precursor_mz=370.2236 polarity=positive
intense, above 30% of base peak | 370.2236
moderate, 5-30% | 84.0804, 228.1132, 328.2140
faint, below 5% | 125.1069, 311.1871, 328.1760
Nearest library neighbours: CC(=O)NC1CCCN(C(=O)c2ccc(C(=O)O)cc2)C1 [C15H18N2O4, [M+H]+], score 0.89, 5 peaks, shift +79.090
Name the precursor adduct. [M+H]+
Chemical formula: C20H27N5O2
Any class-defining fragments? 84.0804 = tetrahydropyridinium (piperidine type)
Ring/double-bond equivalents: 10
Which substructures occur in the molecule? amide; pyridine; piperidine; pyrazole
Tentative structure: CC(=O)NC1CCCN(C(=O)c2cc(C3CC3)nc3c2cnn3C(C)C)C1
Which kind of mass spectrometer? Orbitrap ID-X
CE: 20% (normalized)
